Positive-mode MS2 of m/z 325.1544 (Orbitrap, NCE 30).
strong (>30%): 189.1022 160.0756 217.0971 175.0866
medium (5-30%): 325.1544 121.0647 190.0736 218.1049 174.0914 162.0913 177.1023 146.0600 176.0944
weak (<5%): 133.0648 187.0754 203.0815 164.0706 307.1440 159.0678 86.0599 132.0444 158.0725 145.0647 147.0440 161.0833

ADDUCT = [M+H]+
FORMULA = C19H20N2O3
FRAGMENTS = 217.0971 C12H13N2O2+, 189.1022 C11H13N2O+, 175.0866 C10H11N2O+, 160.0756 C10H10NO+, 121.0647 C8H9O+
GROUPS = amide; benzene ring
SMILES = Cc1ccc(OCC(=O)NN=C2CCOc3c(C)cccc32)cc1
